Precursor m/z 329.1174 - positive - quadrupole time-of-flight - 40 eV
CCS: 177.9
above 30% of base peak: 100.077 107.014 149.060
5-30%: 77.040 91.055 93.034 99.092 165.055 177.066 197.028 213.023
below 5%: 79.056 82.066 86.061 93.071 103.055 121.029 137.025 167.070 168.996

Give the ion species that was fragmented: [M+H]+. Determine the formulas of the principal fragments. 213.023 C9H9O4S+; 149.060 C9H9O2+; 107.014 C6H3O2+; 100.077 C5H10NO+; 99.092 C5H11N2+. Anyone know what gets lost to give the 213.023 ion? C5H12N2O. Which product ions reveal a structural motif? 77.040 = phenyl. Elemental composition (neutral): C14H20N2O5S. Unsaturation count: 6. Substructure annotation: amide, sulfonamide, benzene ring. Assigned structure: CNC(=O)CCCNS(=O)(=O)c1ccc2c(c1)OCCCO2.
